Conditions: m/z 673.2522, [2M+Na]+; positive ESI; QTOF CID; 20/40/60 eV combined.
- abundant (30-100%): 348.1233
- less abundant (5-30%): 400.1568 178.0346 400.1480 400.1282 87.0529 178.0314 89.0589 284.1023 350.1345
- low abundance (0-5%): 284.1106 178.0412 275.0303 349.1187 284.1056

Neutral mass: 325.1321. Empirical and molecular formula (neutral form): C12H19N7O2S. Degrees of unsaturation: 7. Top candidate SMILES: Cc1nn2c(SCCNC(=O)NC(C)(C)C)nnc2nc1O. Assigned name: 3-tert-butyl-1-[2-({7-hydroxy-6-methyl-[1,2,4]triazolo[4,3-b][1,2,4]triazin-3-yl}sulfanyl)ethyl]urea.
